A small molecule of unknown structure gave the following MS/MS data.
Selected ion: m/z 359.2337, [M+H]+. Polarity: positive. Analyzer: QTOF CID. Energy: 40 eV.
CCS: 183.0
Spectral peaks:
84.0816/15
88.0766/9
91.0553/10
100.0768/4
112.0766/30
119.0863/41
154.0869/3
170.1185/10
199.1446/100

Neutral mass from [M+H]+: 359.2337 - 1.0073 = 358.2264 Da.
10 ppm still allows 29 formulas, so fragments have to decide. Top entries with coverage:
C14H30N8OS +0.3 ppm, 100%
C18H31FN2O4 -1.0 ppm, 100%
C21H30N2O3 +2.2 ppm, 100%
C16H31ClN6O +4.6 ppm, 100%
C17H26N8O +9.7 ppm, 100%
Fragment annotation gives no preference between C21H30N2O3 and C17H26N8O; C21H30N2O3 is the formula (+2.2 ppm, RDBE 8).
Fragment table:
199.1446 C10H19N2O2+, loss of C11H12O
170.1185 C9H16NO2+, loss of C12H15NO
119.0863 C9H11+, loss of C12H20N2O3
112.0766 C6H10NO+, loss of C15H21NO2
100.0768 C5H10NO+, loss of C16H21NO2; methylene-morpholinium
88.0766 C4H10NO+, loss of C17H21NO2
84.0816 C5H10N+, loss of C16H21NO3; tetrahydropyridinium (piperidine type)
What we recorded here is 3-methyl-1-[3-(morpholine-4-carbonyl)piperidin-1-yl]-3-phenylbutan-1-one, with formula C21H30N2O3 and SMILES CC(C)(CC(=O)N1CCCC(C(=O)N2CCOCC2)C1)c1ccccc1.
